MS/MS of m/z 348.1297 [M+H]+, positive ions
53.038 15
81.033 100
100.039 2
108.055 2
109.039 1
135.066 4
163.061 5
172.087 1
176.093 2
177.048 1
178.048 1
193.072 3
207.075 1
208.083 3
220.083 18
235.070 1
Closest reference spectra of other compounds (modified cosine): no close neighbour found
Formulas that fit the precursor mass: C11H22FNO10 (-1.0 ppm), C8H20ClF2N9S (+1.5 ppm), C15H17N5O5 (-1.6 ppm), C15H20ClF2N3O2 (+3.5 ppm); 34 CHNOPSFCl formulas within 5 ppm
What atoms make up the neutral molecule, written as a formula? C15H17N5O5
Major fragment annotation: 220.083 C9H10N5O2+, 193.072 C8H9N4O2+, 163.061 C7H7N4O+, 135.066 C6H7N4+, 81.033 C5H5O+, 53.038 C4H5+
Identify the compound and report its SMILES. COC(=O)Cn1c(NCc2ccco2)nc2c1c(=O)n(C)c(=O)n2C
Which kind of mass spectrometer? Orbitrap ID-X
CE: NCE 60%
